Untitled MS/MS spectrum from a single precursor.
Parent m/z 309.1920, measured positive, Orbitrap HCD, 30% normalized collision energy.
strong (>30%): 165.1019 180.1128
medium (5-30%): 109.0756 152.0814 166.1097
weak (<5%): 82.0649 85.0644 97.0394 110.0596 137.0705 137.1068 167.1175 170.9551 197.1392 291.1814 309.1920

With [M+H]+ as the ion type, we get M = 309.1920 - 1.0073 = 308.1847.
5 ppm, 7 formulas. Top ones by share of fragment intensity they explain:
C15H24N4O3 -0.4 ppm, 99%
C10H25ClN8O +2.4 ppm, 7%
C9H25N8O2P +3.0 ppm, 14%
Record: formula C15H24N4O3; mass accuracy -0.4 ppm; RDBE 6; chosen by fragment support.
Product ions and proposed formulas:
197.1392 C9H17N4O+, loss of C6H8O2
180.1128 C9H14N3O+, loss of C6H11NO2
166.1097 C9H14N2O+, loss of C6H11N2O2
165.1019 C9H13N2O+, loss of C6H12N2O2
152.0814 C7H10N3O+, loss of C8H15NO2
109.0756 C6H9N2+, loss of C9H16N2O3
Everything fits CCNC(=O)N1CCCCC1c1nnc(C2CCOCC2)o1, a C15H24N4O3 molecule.
